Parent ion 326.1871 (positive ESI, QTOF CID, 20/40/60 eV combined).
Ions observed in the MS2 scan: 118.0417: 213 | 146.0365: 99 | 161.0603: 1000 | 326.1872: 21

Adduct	[M+H]+
Formula	C19H23N3O2
Smiles	COc1ccc2oc(CN3CCC(Cc4cnn(C)c4)C3)cc2c1
